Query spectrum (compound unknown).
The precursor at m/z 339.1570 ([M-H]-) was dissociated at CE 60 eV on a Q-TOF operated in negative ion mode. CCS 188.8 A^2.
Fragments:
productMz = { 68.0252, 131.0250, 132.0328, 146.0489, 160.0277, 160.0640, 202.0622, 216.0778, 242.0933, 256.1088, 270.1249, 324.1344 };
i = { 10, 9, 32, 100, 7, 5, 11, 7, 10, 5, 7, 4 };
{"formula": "C17H20N6O2", "smiles": "Cn1c(=O)[nH]c2ccc(C(=O)N3CCCC(Cn4cncn4)C3)cc21"}
